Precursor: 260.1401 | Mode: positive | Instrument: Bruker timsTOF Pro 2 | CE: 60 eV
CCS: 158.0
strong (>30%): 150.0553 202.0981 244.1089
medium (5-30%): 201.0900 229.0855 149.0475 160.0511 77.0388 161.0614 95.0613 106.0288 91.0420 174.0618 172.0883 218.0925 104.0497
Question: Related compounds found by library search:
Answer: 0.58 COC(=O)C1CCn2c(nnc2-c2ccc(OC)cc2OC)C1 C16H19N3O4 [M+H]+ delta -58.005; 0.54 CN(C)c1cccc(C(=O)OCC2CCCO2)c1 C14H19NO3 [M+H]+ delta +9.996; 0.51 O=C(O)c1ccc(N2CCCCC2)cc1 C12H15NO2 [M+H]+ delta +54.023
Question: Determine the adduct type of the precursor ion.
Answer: [M+H]+
Question: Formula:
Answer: C14H17N3O2
Question: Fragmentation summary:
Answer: 244.1089 C13H14N3O2+, 229.0855 C12H11N3O2+, 202.0981 C11H12N3O+
Question: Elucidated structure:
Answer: COc1ccc(-c2nnc3n2CCCC3)c(OC)c1
